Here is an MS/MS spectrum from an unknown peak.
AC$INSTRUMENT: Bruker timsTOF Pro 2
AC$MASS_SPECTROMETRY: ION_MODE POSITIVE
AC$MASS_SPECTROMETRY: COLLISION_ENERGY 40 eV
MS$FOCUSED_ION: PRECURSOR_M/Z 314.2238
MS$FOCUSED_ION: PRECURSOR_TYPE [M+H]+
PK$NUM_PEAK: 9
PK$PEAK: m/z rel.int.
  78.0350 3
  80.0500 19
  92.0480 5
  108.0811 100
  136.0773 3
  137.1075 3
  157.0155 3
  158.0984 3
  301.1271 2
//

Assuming [M+H]+, subtracting the adduct gives 314.2238 - 1.0073 = 313.2165 Da for the neutral.
11 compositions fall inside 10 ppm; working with C19H27N3O (+3.5 ppm; RDBE 8).
Fragment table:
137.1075 C8H13N2+, loss of C11H15NO
136.0773 C8H10NO+, loss of C11H18N2
108.0811 C7H10N+, loss of C12H18N2O
80.0500 C5H6N+, loss of C14H22N2O
Substructure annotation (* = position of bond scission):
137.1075 *N(C)Cc1ccn(CC)c1
108.0811 *Cc1ccn(CC)c1
Match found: C19H27N3O / CCC(Cc1ccccc1)NC(=O)N(C)Cc1ccn(CC)c1
